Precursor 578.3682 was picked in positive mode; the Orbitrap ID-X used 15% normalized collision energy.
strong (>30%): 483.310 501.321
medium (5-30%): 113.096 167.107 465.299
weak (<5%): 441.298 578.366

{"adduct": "[M+NH4]+", "candidate_formulas": "C32H48O8 (-1.0 ppm), C27H48F4O7 (+1.4 ppm), C29H48N6OS2 (+2.3 ppm), C27H51F3O6S (-2.6 ppm), C26H44N10O2S (-4.6 ppm); 103 CHNOPSFCl formulas within 5 ppm", "formula": "C32H48O8", "class": "Steroids and steroid derivatives", "smiles": "C1=C2C(CC(O)C(=O)C2(C)C)C2(C)C(=O)CC3(C)C(C(C)(O)C(=O)CCC(C)(C)OC(C)=O)C(O)CC3(C)C2C1", "name": "Dihydrocucurbitacin b", "main_family": "Cucurbitaceae"}
